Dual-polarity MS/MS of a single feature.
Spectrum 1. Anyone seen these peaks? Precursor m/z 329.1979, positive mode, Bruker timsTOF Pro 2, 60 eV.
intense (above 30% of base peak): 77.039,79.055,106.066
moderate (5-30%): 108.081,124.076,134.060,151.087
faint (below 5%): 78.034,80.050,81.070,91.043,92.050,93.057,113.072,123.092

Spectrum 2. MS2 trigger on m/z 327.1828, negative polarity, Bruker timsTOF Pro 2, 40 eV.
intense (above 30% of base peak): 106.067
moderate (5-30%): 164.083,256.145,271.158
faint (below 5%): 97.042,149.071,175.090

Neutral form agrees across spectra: 328.1906 from 329.1979 as [M+H]+, 328.1901 from 327.1828 as [M-H]-.
{"formula": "C18H24N4O2", "fragments": "from the [M-H]- precursor, 271.158 C15H19N4O-, 164.083 C8H10N3O-, 149.071 C8H9N2O-, 106.067 C7H8N-", "smiles": "CCc1nnc(CC2CCC(NC(=O)c3c(C)cncc3C)C2)o1"}
